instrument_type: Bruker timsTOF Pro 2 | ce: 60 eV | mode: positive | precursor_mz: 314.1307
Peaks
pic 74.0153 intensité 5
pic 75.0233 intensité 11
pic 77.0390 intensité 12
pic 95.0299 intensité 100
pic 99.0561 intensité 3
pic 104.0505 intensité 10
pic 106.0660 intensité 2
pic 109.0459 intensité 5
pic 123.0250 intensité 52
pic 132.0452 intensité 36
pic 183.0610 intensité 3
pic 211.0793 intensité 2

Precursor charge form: [M+H]+
Assign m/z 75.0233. C6H3+
Precursor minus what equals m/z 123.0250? C10H13N3O
Which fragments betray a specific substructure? 109.0459 = fluorobenzyl; 77.0390 = phenyl
Candidate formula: C17H16FN3O2
RDBE: 11
Resolved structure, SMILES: O=C(Nc1ccccc1CN1CCNC1=O)c1cccc(F)c1
